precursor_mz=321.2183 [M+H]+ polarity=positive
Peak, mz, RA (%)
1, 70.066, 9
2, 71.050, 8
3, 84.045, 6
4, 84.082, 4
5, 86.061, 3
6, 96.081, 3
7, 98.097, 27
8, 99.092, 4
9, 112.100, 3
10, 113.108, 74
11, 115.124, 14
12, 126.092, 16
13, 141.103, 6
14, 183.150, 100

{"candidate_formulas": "C15H29FN2O4 (-0.4 ppm), C16H33O4P (-1.9 ppm), C18H28N2O3 (+3.2 ppm), C12H29N6O2P (+6.4 ppm), C13H26F2N6O (-8.1 ppm); 15 CHNOPSFCl formulas within 10 ppm", "formula": "C18H28N2O3", "precursor_ion": "C18H29N2O3+", "smiles": "CCOc1ccccc1OCCCC(=O)N1CC(C)NC(C)C1", "name": "1-(3,5-dimethylpiperazin-1-yl)-4-(2-ethoxyphenoxy)butan-1-one", "instrument": "Bruker timsTOF Pro 2", "collision_energy": "40 eV"}
